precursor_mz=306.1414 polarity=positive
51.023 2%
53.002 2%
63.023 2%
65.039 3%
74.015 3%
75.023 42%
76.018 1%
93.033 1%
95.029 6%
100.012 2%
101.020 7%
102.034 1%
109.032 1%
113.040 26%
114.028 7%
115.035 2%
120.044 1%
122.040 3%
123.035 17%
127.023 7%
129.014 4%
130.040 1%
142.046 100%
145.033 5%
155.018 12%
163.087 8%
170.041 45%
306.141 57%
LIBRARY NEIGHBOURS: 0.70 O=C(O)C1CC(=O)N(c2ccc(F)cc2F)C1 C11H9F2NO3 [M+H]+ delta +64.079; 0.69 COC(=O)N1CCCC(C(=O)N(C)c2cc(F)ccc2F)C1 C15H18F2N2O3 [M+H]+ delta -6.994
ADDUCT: [M+H]+
NEUTRAL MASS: 305.1340
FORMULA: C16H17F2N3O
PRECURSOR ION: C16H18F2N3O+
RDBE: 9
SMILES: CN(C(=O)c1c2c(nn1C)CCCC2)c1cc(F)ccc1F
INSTRUMENT: Orbitrap ID-X, MSn scans merged into one pseudo-MS2
COLLISION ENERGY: stepped or merged NCE 20/40/45/60
